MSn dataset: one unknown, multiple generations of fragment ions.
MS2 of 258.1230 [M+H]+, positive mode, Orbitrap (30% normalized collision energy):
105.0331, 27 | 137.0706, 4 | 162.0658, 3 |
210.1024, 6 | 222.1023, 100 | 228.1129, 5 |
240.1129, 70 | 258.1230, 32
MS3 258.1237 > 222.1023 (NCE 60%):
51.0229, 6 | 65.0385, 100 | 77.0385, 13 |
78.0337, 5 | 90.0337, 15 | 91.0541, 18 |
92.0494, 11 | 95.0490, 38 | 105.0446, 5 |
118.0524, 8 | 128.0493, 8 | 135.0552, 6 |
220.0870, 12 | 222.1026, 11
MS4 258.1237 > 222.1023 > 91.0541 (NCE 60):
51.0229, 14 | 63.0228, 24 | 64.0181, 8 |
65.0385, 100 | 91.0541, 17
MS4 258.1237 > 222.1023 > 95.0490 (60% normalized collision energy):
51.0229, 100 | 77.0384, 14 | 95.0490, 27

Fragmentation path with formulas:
C14H16N3O2+ -(H4O2)-> C14H12N3+
FORMULA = C14H15N3O2
SMILES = O=C(Nc1cc(C2CCCO2)n[nH]1)c1ccccc1
